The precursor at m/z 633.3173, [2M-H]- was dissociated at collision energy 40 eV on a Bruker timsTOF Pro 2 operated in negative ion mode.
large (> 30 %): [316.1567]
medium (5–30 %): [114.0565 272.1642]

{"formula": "C18H23NO4", "smiles": "COc1ccc2c(c1)CCCC2CC(=O)N1CCC(C(=O)O)C1", "name": "1-[2-(6-methoxy-1,2,3,4-tetrahydronaphthalen-1-yl)acetyl]pyrrolidine-3-carboxylic acid"}
